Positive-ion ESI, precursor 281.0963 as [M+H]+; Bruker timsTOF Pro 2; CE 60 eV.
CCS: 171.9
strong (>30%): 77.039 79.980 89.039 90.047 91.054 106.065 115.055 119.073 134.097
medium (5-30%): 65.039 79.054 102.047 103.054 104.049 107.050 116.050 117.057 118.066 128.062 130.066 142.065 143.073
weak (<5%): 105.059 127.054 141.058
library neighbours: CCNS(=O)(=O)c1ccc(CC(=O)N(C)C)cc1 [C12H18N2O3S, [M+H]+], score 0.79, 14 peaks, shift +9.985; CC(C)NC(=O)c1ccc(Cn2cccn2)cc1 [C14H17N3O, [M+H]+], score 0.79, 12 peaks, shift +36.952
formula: C13H16N2O3S
fragments: 106.065 C7H8N+, 91.054 C7H7+, 89.039 C7H5+, 79.980 H2NO2S+, 77.039 C6H5+
diagnostic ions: 91.054 = benzyl/tropylium, 77.039 = phenyl
groups: amide, sulfonamide, benzene ring, alkyne
smiles: C#CCNC(=O)Cc1ccc(S(=O)(=O)NCC)cc1
